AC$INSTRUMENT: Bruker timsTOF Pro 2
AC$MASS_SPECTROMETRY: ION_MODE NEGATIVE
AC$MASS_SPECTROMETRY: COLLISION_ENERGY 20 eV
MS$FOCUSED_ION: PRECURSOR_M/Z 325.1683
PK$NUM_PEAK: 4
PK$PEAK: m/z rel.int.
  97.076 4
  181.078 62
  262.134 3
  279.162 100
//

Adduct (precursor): [M+HCOO]-
What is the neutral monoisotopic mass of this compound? 280.1699
Q: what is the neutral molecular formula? C14H21FN4O
What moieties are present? amide; guanidine; benzene ring; aryl fluoride
Translate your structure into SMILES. N(CCNC(=O)c1ccc(F)cc1)=C(N)NCC(C)C
Q: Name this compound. N-[2-({amino[(2-methylpropyl)amino]methylidene}amino)ethyl]-4-fluorobenzamide
